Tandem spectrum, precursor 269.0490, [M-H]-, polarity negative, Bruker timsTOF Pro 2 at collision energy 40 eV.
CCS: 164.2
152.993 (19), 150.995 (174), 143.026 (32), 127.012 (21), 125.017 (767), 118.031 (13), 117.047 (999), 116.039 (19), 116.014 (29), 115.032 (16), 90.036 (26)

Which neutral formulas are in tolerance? C15H11ClN2O (+1.1 ppm), C9H12F2O7 (+4.3 ppm), C8H14O10 (-9.0 ppm); 34 CHNOPSFCl formulas within 10 ppm. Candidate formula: C15H11ClN2O. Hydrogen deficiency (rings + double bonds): 11. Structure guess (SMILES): N#Cc1ccc(NC(=O)Cc2ccc(Cl)cc2)cc1. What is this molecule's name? 2-(4-chlorophenyl)-N-(4-cyanophenyl)acetamide.
